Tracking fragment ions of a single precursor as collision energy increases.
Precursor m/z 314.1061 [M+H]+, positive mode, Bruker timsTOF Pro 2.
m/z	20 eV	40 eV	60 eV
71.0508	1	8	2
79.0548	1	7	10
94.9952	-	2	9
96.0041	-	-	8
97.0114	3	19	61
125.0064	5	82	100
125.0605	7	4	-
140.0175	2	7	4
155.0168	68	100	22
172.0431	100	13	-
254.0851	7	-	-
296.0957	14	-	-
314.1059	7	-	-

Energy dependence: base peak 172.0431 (C7H10NO2S+) at low CE -> 125.0064 (C6H5OS+) at high CE.
Annotated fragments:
296.0957 C14H18NO4S+; 172.0431 C7H10NO2S+; 155.0168 C7H7O2S+; 125.0064 C6H5OS+; 97.0114 C5H5S+
Formula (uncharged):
C14H19NO5S
Deduced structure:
C(=O)(NC1(CC(=O)O)CCOCC1)c1cc(COC)cs1
Name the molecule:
2-{4-[4-(methoxymethyl)thiophene-2-amido]oxan-4-yl}acetic acid
